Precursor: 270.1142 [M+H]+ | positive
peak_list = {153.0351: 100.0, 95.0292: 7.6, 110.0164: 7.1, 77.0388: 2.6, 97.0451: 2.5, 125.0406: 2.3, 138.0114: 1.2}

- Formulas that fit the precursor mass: C10H17F2NO5 (-2.1 ppm), C13H16FNO4 (+2.2 ppm), C14H12FN5 (-2.8 ppm), C11H21F2NS2 (-5.3 ppm), C7H17FN5O3P (+6.0 ppm); 19 CHNOPSFCl formulas within 10 ppm
- Provide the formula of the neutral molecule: C13H16FNO4
- Which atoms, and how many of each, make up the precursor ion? C13H17FNO4+
- Annotated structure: c1cc(C(=O)NC(C)C(C)C(=O)O)c(F)cc1OC
- Compound: 3-[(2-fluoro-4-methoxyphenyl)formamido]-2-methylbutanoic acid
- Which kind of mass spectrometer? Bruker timsTOF Pro 2
- CE: 40 eV
- Collision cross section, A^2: 155.9
